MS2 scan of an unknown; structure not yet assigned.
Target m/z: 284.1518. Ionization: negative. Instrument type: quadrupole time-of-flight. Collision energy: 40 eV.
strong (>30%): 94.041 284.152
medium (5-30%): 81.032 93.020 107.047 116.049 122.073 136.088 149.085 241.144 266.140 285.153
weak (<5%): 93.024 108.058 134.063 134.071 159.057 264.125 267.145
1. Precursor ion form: [M-H]-
2. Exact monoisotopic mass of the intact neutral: 285.1590
3. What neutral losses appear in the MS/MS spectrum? H2O (water) to 266.140, CHNO (isocyanic acid) to 241.144
4. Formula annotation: C15H19N5O
5. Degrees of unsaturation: 9
6. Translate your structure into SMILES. NC(=O)c1cccc(CN2CCCCC2c2nc[nH]n2)c1
